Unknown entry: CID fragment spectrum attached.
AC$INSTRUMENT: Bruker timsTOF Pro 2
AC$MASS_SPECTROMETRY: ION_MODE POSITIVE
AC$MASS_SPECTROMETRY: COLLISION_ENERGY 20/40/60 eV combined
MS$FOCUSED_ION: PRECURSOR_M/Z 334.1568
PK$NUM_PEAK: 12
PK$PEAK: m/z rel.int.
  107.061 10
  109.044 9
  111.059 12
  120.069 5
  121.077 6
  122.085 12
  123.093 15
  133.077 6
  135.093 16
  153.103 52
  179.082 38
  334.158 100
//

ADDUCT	[M+H]+
FORMULA	C17H20FN3O3
SMILES	Cn1ccnc1C1OCCC1C(=O)NCc1ccc(CO)c(F)c1
